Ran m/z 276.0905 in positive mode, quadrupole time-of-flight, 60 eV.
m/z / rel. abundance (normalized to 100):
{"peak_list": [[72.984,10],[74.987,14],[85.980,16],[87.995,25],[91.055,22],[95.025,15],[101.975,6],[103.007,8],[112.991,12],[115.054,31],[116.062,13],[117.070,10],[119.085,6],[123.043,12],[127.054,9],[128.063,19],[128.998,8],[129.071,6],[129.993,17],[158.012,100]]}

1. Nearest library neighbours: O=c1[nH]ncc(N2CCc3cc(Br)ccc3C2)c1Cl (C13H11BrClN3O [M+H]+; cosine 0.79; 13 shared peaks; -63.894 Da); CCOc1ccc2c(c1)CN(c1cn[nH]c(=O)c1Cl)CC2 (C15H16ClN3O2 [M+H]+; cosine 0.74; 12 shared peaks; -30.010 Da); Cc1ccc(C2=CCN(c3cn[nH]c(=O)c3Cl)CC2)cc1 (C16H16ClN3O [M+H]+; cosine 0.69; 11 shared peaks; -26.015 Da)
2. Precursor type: [M+H]+
3. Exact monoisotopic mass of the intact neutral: 275.0825
4. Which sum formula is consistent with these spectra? C14H14ClN3O
5. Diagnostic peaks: 91.055 = benzyl/tropylium
6. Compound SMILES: Cc1ccc2c(c1)CN(c1cn[nH]c(=O)c1Cl)CC2
